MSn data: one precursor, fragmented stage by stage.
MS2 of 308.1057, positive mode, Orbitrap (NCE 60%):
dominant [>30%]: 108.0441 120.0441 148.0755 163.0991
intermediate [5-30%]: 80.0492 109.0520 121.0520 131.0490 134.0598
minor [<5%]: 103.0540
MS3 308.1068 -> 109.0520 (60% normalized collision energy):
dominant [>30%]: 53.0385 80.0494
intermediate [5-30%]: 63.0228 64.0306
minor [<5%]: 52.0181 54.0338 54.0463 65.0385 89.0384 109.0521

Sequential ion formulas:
C14H18N3O3S+ -(C8H11N2O2S)-> C6H7NO+
adduct	[M+H]+
formula	C14H17N3O3S
smiles	c1cccc2c1OC(CC)CN2S(=O)(=O)c1cn(C)cn1
